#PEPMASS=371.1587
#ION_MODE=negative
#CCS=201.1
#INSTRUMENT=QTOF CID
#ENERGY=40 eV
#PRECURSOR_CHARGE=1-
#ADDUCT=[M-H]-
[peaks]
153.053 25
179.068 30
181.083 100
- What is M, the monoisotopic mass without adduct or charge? 372.1649
- Which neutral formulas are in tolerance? C21H22F2N2O2 (+2.8 ppm), C15H25ClN6O3 (-4.5 ppm), C12H26ClFN6O4 (-7.6 ppm), C15H27ClF2N2O4 (+8.7 ppm); 80 CHNOPSFCl formulas within 10 ppm
- Molecular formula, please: C21H22F2N2O2
- Structural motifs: amide, benzene ring, aryl fluoride
- Tentative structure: CC(=O)Nc1ccc(CNC(=O)C2(c3cc(F)cc(F)c3)CCCC2)cc1
